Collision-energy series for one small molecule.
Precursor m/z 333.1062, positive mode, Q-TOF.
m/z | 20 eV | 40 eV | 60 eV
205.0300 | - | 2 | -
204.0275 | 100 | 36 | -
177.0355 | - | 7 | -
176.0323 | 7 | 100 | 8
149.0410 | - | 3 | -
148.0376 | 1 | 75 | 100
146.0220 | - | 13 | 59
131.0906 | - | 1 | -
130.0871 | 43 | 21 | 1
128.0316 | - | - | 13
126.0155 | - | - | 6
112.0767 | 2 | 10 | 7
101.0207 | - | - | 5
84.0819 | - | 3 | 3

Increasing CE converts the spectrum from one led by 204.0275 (C8H5F3NO2+) to one led by 148.0376 (C6H5F3N+).
Q: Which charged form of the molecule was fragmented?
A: [M+H]+
Q: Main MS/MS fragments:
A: 204.0275 C8H5F3NO2+; 176.0323 C7H5F3NO+; 148.0376 C6H5F3N+; 146.0220 C6H3F3N+; 130.0871 C6H12NO2+; 112.0767 C6H10NO+
Q: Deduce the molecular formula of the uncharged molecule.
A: C14H15F3N2O4
Q: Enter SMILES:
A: c1ccn(CC(=O)N2CCC(C(=O)O)CC2)c(=O)c1C(F)(F)F
